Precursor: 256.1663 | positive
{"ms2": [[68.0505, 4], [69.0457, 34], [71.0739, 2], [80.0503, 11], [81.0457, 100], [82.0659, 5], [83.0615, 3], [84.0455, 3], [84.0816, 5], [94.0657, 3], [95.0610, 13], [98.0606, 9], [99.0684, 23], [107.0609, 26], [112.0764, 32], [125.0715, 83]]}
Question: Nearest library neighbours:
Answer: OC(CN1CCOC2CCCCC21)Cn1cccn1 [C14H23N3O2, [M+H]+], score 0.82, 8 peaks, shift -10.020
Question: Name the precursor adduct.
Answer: [M+H]+
Question: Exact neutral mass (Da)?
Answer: 255.1583
Question: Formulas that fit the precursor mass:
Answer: C9H22FN3O4 (-1.6 ppm), C12H21N3O3 (+2.9 ppm), C7H22ClN7O (+6.2 ppm), C12H21F4N (-7.8 ppm); 7 CHNOPSFCl formulas within 10 ppm
Question: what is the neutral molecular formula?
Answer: C12H21N3O3
Question: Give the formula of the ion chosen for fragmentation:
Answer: C12H22N3O3+
Question: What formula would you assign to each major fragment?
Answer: 125.0715 C6H9N2O+; 81.0457 C4H5N2+; 69.0457 C3H5N2+
Question: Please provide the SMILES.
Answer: COCC1CN(CC(O)Cn2cccn2)CCO1
Question: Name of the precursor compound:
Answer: 1-[2-(methoxymethyl)morpholin-4-yl]-3-(1H-pyrazol-1-yl)propan-2-ol
Question: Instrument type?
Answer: Bruker timsTOF Pro 2
Question: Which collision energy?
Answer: 60 eV
Question: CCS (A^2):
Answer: 154.9
